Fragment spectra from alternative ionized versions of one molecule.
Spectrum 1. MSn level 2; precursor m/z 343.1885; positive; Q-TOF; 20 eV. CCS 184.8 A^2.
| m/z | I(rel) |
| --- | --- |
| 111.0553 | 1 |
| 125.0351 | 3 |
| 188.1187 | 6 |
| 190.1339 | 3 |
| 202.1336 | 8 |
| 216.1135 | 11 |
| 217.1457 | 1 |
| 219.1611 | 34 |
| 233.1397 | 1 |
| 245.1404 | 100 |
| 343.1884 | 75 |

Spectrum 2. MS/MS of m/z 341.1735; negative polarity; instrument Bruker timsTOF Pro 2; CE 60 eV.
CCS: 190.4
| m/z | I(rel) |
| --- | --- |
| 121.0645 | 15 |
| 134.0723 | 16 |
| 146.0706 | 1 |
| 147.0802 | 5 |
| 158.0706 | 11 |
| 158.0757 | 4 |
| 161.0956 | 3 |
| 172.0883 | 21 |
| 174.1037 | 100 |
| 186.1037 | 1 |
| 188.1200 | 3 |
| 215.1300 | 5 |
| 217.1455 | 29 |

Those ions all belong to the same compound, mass 342.1812 from 343.1885 as [M+H]+; 342.1808 from 341.1735 as [M-H]-.
Formula: C17H22N6O2
Fragments: from the [M-H]- precursor, 217.1455 C12H17N4-, 174.1037 C10H12N3-, 172.0883 C10H10N3-, 134.0723 C7H8N3-, 121.0645 C8H9O-
Smiles: Cn1c(C(=O)N2CC(c3nc(C4CC4)n[nH]3)C(C3CC3)C2)c[nH]c1=O
